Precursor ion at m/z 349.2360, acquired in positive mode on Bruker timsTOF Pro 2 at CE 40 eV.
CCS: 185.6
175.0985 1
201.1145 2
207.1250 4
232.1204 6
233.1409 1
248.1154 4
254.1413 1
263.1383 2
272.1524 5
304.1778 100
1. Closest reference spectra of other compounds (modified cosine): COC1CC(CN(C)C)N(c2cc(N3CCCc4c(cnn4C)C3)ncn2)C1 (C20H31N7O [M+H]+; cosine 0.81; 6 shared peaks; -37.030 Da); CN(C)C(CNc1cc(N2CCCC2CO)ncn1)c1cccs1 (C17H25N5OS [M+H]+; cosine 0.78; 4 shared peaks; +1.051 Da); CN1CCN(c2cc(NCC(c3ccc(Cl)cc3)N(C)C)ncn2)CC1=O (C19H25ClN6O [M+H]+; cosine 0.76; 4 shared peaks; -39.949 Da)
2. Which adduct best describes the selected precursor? [M+H]+
3. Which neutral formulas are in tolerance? C22H33FS (+0.1 ppm), C17H28N6O2 (+3.9 ppm), C18H33FO5 (-7.1 ppm), C14H29F5N4 (-7.2 ppm), C25H29F (+9.7 ppm); 22 CHNOPSFCl formulas within 10 ppm
4. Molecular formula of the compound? C17H28N6O2
5. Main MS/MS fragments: 304.1778 C15H22N5O2+; 272.1524 C14H18N5O+; 232.1204 C11H14N5O+
6. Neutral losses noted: C2H7N (dimethylamine or ethylamine) to 304.1778
7. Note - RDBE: 7
8. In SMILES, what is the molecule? C1CNC(=O)CCN1c1cc(N2CC(OC)CC2CN(C)C)ncn1
